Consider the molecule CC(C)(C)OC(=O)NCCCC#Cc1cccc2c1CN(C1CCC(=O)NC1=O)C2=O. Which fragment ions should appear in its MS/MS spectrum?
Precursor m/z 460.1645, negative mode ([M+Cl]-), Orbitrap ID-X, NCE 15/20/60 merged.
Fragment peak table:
Peak m/z | I
:-: | :-:
460.1649 | 157
424.1871 | 999
350.1136 | 430
279.1131 | 63
112.0397 | 304
70.0292 | 99
41.9980 | 175
